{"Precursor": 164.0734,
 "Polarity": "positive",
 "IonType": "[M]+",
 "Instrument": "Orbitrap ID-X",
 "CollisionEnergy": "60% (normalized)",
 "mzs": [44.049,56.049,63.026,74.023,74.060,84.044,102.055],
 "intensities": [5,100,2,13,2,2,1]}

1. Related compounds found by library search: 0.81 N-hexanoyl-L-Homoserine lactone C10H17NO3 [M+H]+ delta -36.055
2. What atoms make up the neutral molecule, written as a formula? C6H14NO2S+
3. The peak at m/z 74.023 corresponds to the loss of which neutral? C4H10S
4. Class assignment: Carboxylic acids and derivatives / Amino acids, peptides, and analogues
5. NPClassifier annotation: Amino acids and Peptides; Small peptides; Aminoacids
6. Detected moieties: carboxylic acid; primary amine
7. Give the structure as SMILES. C[S+](C)CCC(N)C(=O)O
8. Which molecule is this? S-Methyl-L-methionine
9. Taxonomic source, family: Brassicaceae
